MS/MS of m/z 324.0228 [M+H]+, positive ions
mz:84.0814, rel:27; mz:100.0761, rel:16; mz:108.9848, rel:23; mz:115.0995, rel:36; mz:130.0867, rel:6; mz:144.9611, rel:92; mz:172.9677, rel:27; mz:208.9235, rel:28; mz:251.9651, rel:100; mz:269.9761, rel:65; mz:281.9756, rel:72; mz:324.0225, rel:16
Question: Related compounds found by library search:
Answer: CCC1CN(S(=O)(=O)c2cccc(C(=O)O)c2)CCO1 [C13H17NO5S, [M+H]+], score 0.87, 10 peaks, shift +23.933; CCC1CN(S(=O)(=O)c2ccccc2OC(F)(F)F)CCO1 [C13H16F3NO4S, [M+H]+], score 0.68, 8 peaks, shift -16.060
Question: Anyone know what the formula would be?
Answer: C12H15Cl2NO3S
Question: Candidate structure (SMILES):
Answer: CCC1CN(S(=O)(=O)c2cc(Cl)cc(Cl)c2)CCO1
Question: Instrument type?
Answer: Bruker timsTOF Pro 2
Question: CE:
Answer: 20/40/60 eV combined
